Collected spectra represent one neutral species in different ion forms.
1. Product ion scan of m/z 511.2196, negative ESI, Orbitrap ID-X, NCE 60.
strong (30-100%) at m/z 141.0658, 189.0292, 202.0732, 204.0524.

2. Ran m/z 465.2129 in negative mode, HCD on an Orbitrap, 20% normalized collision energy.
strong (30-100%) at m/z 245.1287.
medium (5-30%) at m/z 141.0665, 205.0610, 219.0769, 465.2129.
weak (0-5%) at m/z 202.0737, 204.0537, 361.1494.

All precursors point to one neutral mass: 466.2214 from 511.2196 as [M+HCOO]-; 466.2202 from 465.2129 as [M-H]-.
Question: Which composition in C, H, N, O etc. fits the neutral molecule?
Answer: C25H30N4O5
Question: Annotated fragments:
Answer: from the [M-H]- precursor, 245.1287 C14H17N2O2-, 219.0769 C11H11N2O3-, 205.0610 C10H9N2O3-, 141.0665 C6H9N2O2-
Question: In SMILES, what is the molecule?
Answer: COc1cc2ncn(CC(=O)NC(C(=O)NCCc3ccccc3)C(C)C)c(=O)c2cc1OC
